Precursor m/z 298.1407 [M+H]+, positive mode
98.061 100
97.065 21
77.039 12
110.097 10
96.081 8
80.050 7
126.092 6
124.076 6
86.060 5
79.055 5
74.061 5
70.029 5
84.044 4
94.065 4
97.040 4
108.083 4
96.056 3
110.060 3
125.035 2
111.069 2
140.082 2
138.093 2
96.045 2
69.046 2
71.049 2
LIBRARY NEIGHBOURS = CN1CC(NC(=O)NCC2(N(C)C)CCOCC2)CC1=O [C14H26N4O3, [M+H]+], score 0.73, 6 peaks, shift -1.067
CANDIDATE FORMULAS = C13H19N3O5 (+3.2 ppm), C11H16FN7O2 (-5.1 ppm), C16H24ClNS (+5.5 ppm), C8H20ClN7O3 (+6.1 ppm); 26 CHNOPSFCl formulas within 10 ppm
FORMULA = C13H19N3O5
PRECURSOR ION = C13H20N3O5+
FRAGMENTS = 110.097 C7H12N+; 98.061 C5H8NO+; 97.065 C6H9O+; 96.081 C6H10N+; 77.039 C6H5+
SMILES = Cc1nn(CC(=O)N2CCOC(C3CCCO3)C2)c(=O)o1
INSTRUMENT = Bruker timsTOF Pro 2
COLLISION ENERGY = 60 eV
CCS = 163.3
